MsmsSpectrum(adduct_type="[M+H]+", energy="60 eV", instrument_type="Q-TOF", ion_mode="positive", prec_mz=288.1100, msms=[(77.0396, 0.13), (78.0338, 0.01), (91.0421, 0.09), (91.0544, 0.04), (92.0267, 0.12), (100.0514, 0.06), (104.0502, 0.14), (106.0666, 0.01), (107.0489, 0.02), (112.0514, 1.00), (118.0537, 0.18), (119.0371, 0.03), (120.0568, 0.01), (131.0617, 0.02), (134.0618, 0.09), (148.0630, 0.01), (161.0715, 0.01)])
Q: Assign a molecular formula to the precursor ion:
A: C13H14N5O3+
Q: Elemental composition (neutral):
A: C13H13N5O3
Q: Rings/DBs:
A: 10
Q: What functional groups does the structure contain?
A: methoxy, benzene ring
Q: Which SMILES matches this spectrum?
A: COc1cccc(-c2noc(Cn3ncn(C)c3=O)n2)c1
